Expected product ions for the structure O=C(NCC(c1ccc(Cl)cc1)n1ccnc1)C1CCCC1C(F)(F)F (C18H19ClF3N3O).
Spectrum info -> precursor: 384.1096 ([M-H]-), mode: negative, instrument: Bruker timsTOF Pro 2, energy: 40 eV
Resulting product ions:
67.0314/6
92.0513/18
111.0012/52 (C6H4Cl-)
120.0459/19
140.0517/26 (C7H7FNO-)
155.0619/3 (C10H7N2-)
191.0388/100
